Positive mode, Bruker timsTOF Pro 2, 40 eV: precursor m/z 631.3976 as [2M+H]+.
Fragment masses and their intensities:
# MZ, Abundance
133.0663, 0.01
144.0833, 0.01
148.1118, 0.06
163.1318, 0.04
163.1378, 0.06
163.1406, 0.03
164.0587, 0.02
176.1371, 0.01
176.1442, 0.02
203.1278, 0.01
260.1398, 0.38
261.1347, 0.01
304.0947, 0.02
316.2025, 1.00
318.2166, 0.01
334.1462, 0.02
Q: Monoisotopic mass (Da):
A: 315.1947
Q: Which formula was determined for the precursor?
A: C36H51N6O4+
Q: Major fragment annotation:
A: 316.2025 C18H26N3O2+; 260.1398 C14H18N3O2+; 148.1118 C10H14N+
Q: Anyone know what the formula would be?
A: C18H25N3O2
Q: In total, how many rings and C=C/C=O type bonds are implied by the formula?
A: 8
Q: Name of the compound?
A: 6-{[(4-tert-butylphenyl)(methyl)amino]methyl}-1,3-dimethyl-1,2,3,4-tetrahydropyrimidine-2,4-dione
Q: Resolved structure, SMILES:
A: Cn1c(=O)cc(CN(C)c2ccc(C(C)(C)C)cc2)n(C)c1=O
